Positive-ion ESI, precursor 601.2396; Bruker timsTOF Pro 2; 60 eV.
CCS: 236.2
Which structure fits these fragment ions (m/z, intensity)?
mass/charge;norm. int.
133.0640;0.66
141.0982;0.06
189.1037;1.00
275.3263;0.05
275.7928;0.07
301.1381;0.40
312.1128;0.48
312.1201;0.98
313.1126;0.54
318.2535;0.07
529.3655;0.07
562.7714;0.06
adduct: [2M+Na]+
formula: C15H19N3OS
smiles: CC(C)Cc1nnc(NCc2ccc3c(c2)CCO3)s1
